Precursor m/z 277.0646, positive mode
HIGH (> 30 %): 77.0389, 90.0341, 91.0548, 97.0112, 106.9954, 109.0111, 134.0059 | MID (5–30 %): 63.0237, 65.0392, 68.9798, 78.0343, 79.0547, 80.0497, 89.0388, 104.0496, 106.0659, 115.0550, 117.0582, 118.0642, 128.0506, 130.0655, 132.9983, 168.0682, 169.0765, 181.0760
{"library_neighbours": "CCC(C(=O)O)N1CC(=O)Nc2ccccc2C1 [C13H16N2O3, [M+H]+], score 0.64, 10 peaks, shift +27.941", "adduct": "[M+H-CH3OH]+", "neutral_mass": "308.0831", "formula": "C14H16N2O4S", "smiles": "C1CC1c1conc1NS(=O)(=O)c1ccccc1COC", "instrument": "Bruker timsTOF Pro 2", "collision_energy": "60 eV", "ccs": "155.5"}
